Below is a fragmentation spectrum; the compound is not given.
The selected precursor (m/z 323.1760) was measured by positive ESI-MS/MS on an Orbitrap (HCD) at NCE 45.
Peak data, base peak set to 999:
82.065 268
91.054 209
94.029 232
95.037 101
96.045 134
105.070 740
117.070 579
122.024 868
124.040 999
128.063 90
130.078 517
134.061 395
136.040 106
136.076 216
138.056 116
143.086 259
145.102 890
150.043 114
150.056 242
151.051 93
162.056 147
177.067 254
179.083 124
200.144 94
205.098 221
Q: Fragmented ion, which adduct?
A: [M+H]+
Q: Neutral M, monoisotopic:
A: 322.1681
Q: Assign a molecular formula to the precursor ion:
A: C20H23N2O2+
Q: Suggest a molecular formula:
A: C20H22N2O2
Q: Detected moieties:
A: amide, phenol, benzene ring, pyridine
Q: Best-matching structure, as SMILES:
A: Cc1ccccc1C1CC(N(C(=O)c2cncc(O)c2)C2CC2)C1
